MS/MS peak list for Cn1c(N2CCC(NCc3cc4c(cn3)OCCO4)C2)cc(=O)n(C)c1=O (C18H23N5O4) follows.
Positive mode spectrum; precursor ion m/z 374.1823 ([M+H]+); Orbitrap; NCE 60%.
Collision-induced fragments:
51.0230  3% "C4H3+"; 67.0542  3% "C5H7+"; 69.0447  5%; 70.0651  3% "C4H8N+"; 78.0338  13% "C5H4N+"
82.0287  5% "C4H4NO+"; 94.0651  10% "C6H8N+"; 95.0603  11% "C5H7N2+"; 106.0287  34% "C6H4NO+"; 122.0600  2% "C7H8NO+"
123.0916  2% "C7H11N2+"; 150.0548  100% "C8H8NO2+"; 151.0865  15% "C8H11N2O+"; 168.0654  4%; 180.0767  3% "C8H10N3O2+"
208.1080  6% "C10H14N3O2+"
